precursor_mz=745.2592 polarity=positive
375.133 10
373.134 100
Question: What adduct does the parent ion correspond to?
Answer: [2M+H]+
Question: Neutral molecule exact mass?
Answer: 372.1256
Question: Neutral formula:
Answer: C18H20N4O3S
Question: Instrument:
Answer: Bruker timsTOF Pro 2
Question: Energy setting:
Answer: 20 eV
Question: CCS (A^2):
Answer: 276.3
